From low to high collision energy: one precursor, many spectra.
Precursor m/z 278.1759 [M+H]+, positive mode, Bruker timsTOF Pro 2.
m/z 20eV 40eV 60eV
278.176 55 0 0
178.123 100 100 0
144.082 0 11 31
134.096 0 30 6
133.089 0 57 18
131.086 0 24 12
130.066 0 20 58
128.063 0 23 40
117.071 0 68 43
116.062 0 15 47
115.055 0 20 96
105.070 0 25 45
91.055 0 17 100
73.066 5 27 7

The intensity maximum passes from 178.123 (C11H16NO+) at low energy to 91.055 (C7H7+) at high energy.
{"fragments": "178.123 C11H16NO+; 144.082 C10H10N+; 134.096 C9H12N+; 133.089 C9H11N+; 131.086 C10H11+; 130.066 C9H8N+; 128.063 C10H8+; 117.071 C9H9+", "formula": "C16H23NO3", "smiles": "Cc1ccccc1C1CN(C(=O)C(C)(C)CO)CCO1"}
